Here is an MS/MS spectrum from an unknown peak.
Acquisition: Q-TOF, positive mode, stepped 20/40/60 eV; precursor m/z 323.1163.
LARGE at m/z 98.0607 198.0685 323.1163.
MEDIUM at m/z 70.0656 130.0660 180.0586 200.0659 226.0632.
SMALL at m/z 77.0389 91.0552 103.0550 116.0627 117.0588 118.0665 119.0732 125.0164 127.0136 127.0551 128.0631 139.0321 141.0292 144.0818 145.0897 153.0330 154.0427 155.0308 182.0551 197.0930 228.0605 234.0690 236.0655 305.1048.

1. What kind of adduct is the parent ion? [M+H]+
2. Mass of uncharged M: 322.1084
3. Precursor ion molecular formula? C16H20ClN2O3+
4. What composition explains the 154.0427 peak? C8H9ClN+
5. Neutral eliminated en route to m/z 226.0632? C5H7NO
6. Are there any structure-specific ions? 125.0164 = chlorobenzyl
7. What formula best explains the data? C16H19ClN2O3
8. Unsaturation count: 8
9. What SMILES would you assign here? O=C1CCCC(C(=O)N2CCOC(c3cccc(Cl)c3)C2)N1
